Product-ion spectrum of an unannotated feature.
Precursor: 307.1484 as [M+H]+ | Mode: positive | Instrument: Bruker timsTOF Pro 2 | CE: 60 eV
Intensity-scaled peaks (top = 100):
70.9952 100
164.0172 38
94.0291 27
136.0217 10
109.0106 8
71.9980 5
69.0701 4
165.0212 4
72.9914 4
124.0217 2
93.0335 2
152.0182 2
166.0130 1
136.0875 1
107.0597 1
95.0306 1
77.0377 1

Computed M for [M+H]+: 307.1484 - 1.0073 = 306.1411
Elemental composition C16H22N2O2S (+3.0 ppm, RDBE 7), picked from 33 formulas within 10 ppm.
Proposed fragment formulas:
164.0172 C8H6NOS+, loss of C8H17NO
136.0217 C7H6NS+, loss of C9H17NO2
69.0701 C5H9+, loss of C11H14N2O2S
Substructures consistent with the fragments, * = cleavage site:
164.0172 *Cc1csc(-c2ccco2)n1
69.0701 *C(C)C1CC1
Best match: COCCN(Cc1csc(-c2ccco2)n1)C(C)C1CC1 [C16H22N2O2S]
